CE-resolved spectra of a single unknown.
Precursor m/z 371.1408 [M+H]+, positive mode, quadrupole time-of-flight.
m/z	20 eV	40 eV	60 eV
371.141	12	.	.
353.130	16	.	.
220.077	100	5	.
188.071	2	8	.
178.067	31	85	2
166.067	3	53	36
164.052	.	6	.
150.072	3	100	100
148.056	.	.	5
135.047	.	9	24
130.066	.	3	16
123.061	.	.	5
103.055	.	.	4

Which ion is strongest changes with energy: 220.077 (C12H11FNO2+) at the low end, 150.072 (C9H9FN+) at the high end.
Annotated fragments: 353.130 C20H18FN2O3+; 220.077 C12H11FNO2+; 178.067 C10H9FNO+; 166.067 C9H9FNO+; 150.072 C9H9FN+; 130.066 C9H8N+
So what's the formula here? C20H19FN2O4
Tentative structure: O=C(CCN1C(=O)CCc2cc(F)ccc21)NCc1cccc(C(=O)O)c1
